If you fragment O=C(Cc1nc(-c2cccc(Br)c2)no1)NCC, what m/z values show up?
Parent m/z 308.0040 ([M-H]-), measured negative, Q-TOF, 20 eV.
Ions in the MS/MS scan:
99.056 100
308.005 64
236.967 42
78.919 13
